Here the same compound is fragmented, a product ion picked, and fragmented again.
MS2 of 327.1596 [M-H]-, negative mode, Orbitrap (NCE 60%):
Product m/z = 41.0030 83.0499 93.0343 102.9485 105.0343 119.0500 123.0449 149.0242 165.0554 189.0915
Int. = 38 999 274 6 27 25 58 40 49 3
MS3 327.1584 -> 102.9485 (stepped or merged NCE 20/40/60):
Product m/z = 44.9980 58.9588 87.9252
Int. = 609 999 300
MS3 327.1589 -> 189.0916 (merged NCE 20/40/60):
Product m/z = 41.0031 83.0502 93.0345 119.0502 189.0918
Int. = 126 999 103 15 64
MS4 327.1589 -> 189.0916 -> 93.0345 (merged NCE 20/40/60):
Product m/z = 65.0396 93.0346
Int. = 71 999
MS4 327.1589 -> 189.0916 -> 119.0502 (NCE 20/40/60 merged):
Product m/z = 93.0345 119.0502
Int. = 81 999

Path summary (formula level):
C20H23O4- -(C8H10O2)-> C12H13O2- -(C6H8O)-> C6H5O-
C20H23O4- -(C8H10O2)-> C12H13O2- -(C4H6O)-> C8H7O-
{"formula": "C20H24O4", "smiles": "COC(CCc1ccc(O)cc1)CC(=O)CCc1ccc(O)cc1", "name": "1,7-Bis(4-hydroxyphenyl)-5-methoxy-3-heptanone"}
